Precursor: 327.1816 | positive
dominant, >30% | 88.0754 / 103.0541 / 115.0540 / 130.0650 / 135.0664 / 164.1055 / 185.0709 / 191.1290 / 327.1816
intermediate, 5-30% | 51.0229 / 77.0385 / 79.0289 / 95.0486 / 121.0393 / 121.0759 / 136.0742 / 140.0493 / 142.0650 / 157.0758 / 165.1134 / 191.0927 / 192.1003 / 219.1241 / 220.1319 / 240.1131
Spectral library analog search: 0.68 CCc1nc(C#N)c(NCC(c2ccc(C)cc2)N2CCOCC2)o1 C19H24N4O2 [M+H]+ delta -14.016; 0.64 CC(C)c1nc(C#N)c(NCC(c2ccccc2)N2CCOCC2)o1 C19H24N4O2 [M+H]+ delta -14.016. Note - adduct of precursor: [M+H]+. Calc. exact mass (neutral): 326.1743. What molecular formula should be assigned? C18H22N4O2. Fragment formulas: 191.1290 C10H15N4+, 191.0927 C9H11N4O+, 164.1055 C8H12N4+, 157.0758 C10H9N2+, 130.0650 C9H8N+, 115.0540 C9H7+, 103.0541 C8H7+, 88.0754 C4H10NO+. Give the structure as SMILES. CCc1nc(C#N)c(NCC(c2ccccc2)N2CCOCC2)o1. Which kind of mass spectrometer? Orbitrap ID-X, MSn scans merged into one pseudo-MS2. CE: NCE 20/30/40/45/60 merged.
